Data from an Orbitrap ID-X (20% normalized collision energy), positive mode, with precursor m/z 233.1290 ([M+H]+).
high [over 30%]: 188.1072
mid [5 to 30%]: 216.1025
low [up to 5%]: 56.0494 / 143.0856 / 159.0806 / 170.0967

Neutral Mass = 232.1212
Precursor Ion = C13H17N2O2+
Fragments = 216.1025 C13H14NO2+; 188.1072 C12H14NO+; 56.0494 C3H6N+
Neutral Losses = H3N (ammonia) to 216.1025, CH3NO (formamide (or NH3 + CO)) to 188.1072
Formula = C13H16N2O2
Rdbe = 7
Groups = amide; lactam; benzene ring
Smiles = c1cccc(C2CC(=O)N(CC(N)=O)C2C)c1
Name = E1R
